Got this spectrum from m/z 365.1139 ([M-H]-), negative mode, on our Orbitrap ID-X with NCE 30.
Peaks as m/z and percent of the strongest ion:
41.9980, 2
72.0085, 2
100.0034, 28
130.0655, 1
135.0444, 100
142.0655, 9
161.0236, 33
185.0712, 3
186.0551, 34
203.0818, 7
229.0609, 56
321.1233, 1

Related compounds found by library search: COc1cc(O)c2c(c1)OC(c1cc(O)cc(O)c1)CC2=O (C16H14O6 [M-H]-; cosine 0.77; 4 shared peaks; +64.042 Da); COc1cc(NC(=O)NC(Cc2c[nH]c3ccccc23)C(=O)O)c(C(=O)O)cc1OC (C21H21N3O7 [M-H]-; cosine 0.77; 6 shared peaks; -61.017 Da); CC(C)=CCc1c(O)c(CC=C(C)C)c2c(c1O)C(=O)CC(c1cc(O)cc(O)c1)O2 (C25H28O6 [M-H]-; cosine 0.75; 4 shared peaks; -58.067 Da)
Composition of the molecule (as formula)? C20H18N2O5
Give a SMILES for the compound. O=C(C=Cc1ccc(O)c(O)c1)NC(Cc1c[nH]c2ccccc12)C(=O)O
What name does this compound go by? N-Caffeoyltryptophan
Where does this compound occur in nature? Coffea canephora
